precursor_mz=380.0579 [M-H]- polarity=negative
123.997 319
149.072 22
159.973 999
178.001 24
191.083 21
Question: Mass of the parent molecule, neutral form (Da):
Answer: 381.0647
Question: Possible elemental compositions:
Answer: C12H13F6NO6 (+1.2 ppm), C17H17Cl2N3O3 (+1.3 ppm), C9H22ClFN5O2PS2 (+7.0 ppm); 157 CHNOPSFCl formulas within 10 ppm
Question: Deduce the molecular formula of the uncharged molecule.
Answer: C17H17Cl2N3O3
Question: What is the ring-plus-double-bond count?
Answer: 10
Question: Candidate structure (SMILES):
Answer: Cc1cc(C(=O)N2CCCCC2C(=O)Nc2ccc(Cl)cc2Cl)on1
Question: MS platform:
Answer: Bruker timsTOF Pro 2
Question: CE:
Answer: 60 eV
Question: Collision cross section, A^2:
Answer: 186.9
